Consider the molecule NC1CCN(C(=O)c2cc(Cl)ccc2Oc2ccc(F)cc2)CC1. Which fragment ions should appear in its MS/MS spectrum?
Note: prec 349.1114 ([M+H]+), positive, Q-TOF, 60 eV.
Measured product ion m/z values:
157.045|68
186.048|100
213.037|16
214.043|69
249.012|50
CCS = 182.3
